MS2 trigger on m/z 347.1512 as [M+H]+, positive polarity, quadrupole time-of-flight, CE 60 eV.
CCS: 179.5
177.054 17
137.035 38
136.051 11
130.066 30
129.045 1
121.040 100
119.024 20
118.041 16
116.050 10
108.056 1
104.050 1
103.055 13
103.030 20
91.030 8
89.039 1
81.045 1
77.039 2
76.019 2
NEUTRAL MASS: 346.1430
CANDIDATE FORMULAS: C20H18N4O2 (+2.7 ppm), C12H22N6O4S (+4.6 ppm), C12H25F2N2O5P (-8.6 ppm); 71 CHNOPSFCl formulas within 10 ppm
FORMULA: C20H18N4O2
FRAGMENTS: 177.054 C8H7N3O2+, 136.051 C6H6N3O+, 130.066 C9H8N+, 118.041 C6H4N3+, 116.050 C8H6N+, 103.055 C8H7+
GROUPS: nitrile, benzene ring, pyridine
SMILES: N#Cc1ccc(CCc2nc(-c3ccc(OCC4CC4)nc3)no2)cc1
